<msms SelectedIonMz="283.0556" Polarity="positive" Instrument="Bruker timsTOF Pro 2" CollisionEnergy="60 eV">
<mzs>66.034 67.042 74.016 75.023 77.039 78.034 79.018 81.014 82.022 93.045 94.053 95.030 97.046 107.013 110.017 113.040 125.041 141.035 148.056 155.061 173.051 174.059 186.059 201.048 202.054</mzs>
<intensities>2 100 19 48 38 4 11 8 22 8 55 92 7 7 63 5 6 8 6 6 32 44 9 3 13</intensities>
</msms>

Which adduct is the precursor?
[M+H]+
Interpreted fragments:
110.017 C6H3FO+, 95.030 C6H4F+, 94.053 C5H6N2+, 77.039 C6H5+, 75.023 C6H3+
Which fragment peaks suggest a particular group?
77.039 = phenyl
Write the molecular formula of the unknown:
C12H11FN2O3S
RDB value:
8
What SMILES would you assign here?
COc1cc(S(=O)(=O)Nc2ccccn2)ccc1F
